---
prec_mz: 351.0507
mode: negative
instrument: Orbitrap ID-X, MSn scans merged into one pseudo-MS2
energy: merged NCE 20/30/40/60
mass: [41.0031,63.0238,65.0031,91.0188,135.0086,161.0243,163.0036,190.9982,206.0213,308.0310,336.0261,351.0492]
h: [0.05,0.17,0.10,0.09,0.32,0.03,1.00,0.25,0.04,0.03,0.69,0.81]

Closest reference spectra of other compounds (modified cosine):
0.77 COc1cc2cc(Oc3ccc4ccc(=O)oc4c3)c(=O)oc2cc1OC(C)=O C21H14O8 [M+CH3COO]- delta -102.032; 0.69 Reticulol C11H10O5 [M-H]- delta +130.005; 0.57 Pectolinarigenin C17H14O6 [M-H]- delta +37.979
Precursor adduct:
[M-H]-
Which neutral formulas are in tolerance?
C11H22ClFO5S2 (-0.4 ppm), C19H12O7 (-0.9 ppm), C13H13FN6OS2 (+1.0 ppm), C14H15F3O5S (-3.6 ppm); 72 CHNOPSFCl formulas within 5 ppm
Best-fit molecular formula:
C19H12O7
MS2 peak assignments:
336.0261 C18H8O7-, 206.0213 C10H6O5-, 190.9982 C9H3O5-, 163.0036 C8H3O4-
State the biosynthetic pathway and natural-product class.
Shikimates and Phenylpropanoids; Coumarins; Simple coumarins
Key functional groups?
phenol; methoxy; benzene ring
Identity:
Daphnoretin
Which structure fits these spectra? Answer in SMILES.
COc1cc2cc(Oc3ccc4ccc(=O)oc4c3)c(=O)oc2cc1O
Producer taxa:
Wikstroemia indica, Stellera chamaejasme, Securigera varia and others
